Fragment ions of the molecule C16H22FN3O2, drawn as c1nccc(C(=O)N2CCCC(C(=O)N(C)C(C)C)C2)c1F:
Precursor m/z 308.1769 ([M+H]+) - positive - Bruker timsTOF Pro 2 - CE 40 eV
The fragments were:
235.0878 = 5 "C12H12FN2O2+"; 207.0938 = 16 "C11H12FN2O+"; 187.0886 = 2; 163.0675 = 3 "C9H8FN2+"; 153.0469 = 2 "C7H6FN2O+";
124.0204 = 100 "C6H3FNO+"; 100.0765 = 3 "C5H10NO+"; 98.0409 = 30 "C5H5FN+"; 97.0333 = 3 "C5H4FN+"; 96.0251 = 8 "C5H3FN+";
94.0661 = 5; 84.0814 = 3 "C5H10N+"; 74.0970 = 5 "C4H12N+"
Ion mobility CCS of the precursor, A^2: 175.7
